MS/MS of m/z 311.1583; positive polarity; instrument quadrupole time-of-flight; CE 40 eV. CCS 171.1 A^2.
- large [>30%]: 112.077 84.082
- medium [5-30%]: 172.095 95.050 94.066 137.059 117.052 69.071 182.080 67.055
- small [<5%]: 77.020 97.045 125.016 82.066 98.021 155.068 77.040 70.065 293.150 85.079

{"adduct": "[M+H]+", "neutral_mass": "310.1504", "candidate_formulas": "C13H21F3N2O3 (+1.9 ppm), C11H18N8O3 (+2.7 ppm), C15H22N2O5 (-6.0 ppm), C15H28ClFOS (-7.5 ppm); 30 CHNOPSFCl formulas within 10 ppm", "formula": "C13H21F3N2O3", "precursor_ion": "C13H22F3N2O3+", "fragments": "172.095 C6H13F3NO+, 137.059 C8H9O2+, 117.052 C6H7F2+, 112.077 C6H10NO+, 84.082 C5H10N+", "rdbe": "3", "smiles": "CC(C)C(NC(=O)C1CCCCC(=O)N1)C(O)C(F)(F)F"}
